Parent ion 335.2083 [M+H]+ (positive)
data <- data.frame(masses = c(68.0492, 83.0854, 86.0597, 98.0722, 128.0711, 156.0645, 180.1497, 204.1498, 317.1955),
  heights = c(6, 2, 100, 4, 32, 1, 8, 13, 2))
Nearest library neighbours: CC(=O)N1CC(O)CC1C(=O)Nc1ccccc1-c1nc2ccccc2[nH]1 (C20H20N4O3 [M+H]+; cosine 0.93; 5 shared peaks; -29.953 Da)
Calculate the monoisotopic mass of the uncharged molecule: 334.2005
Molecular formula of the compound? C17H26N4O3
Key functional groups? amide; alcohol; pyrrolidine; pyrazole
So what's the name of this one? (2R,4R)-1-acetyl-N-(1-cyclohexyl-5-methyl-1H-pyrazol-3-yl)-4-hydroxypyrrolidine-2-carboxamide
Structure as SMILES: CC(=O)N1CC(O)CC1C(=O)Nc1cc(C)n(C2CCCCC2)n1
Instrument: Bruker timsTOF Pro 2
Energy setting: 40 eV
Collision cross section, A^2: 185.3
